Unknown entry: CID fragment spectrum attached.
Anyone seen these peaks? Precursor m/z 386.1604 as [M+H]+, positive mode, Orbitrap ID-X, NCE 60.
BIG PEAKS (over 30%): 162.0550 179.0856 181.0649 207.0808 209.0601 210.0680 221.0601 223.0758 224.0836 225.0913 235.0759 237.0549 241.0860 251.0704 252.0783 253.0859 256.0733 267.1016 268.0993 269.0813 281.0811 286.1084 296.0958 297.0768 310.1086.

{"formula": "C21H23NO6", "name": "3-Desmethylcolchicine", "smiles": "c1(O)cc2c(c(OC)c1OC)-c1ccc(OC)c(=O)cc1C(NC(C)=O)CC2", "main_family": "Colchicaceae"}
